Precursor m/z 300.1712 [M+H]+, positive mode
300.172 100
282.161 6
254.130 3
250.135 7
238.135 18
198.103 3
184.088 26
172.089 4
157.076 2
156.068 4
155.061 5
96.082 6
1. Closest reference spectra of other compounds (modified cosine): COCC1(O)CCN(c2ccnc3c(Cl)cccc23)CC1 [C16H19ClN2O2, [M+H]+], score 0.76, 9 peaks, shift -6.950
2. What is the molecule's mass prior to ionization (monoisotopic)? 299.1634
3. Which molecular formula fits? C17H21N3O2
4. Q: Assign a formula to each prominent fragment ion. 282.161 C17H20N3O+; 250.135 C16H16N3+; 238.135 C15H16N3+; 184.088 C11H10N3+; 96.082 C6H10N+
5. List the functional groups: alcohol; methoxy; benzene ring; piperidine; pyrimidine
6. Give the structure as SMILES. COCC1(O)CCN(c2ccnc(-c3ccccc3)n2)CC1
7. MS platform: Bruker timsTOF Pro 2
8. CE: 40 eV
9. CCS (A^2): 174.2
